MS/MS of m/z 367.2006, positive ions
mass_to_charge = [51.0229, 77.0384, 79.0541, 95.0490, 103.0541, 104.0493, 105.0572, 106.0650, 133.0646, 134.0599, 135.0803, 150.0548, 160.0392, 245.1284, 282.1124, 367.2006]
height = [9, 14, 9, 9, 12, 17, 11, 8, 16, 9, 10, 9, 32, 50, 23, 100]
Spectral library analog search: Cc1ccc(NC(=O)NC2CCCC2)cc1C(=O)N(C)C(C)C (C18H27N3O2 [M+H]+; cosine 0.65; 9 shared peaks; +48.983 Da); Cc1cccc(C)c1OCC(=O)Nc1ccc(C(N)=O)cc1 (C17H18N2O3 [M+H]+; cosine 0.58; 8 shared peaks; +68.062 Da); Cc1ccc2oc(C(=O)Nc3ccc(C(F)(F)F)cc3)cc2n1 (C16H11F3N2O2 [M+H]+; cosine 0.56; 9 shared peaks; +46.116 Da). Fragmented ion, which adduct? [M+H]+. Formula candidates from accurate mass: C22H29ClF2 (+2.0 ppm), C14H27F5N2O3 (-2.3 ppm), C22H26N2O3 (-2.8 ppm), C15H31N2O6P (+3.7 ppm), C18H22N8O (+4.6 ppm); 26 CHNOPSFCl formulas within 5 ppm. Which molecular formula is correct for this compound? C22H26N2O3. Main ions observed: 282.1124 C17H16NO3+, 245.1284 C14H17N2O2+, 160.0392 C9H6NO2+. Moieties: amide, benzene ring, piperidine. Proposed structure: CCc1cccc(OCC(=O)Nc2cccc(C(=O)N3CCCCC3)c2)c1. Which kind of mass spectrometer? Orbitrap ID-X, MSn scans merged into one pseudo-MS2. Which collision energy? merged NCE 20/40/45/60.
